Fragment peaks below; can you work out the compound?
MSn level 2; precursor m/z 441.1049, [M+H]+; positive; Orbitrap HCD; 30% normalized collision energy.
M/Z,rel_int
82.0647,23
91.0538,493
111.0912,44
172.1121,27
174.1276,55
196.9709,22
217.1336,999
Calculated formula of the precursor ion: C20H22BrN6O+. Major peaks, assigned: 217.1336 C13H17N2O+, 174.1276 C12H16N+, 111.0912 C6H11N2+, 91.0538 C7H7+. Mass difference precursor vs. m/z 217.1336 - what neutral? C7H5BrN4. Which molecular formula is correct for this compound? C20H21BrN6O. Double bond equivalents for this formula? 13. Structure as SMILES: O=C(NC1CCN(Cc2ccccc2)CC1)c1nnn(-c2ccc(Br)cc2)n1.
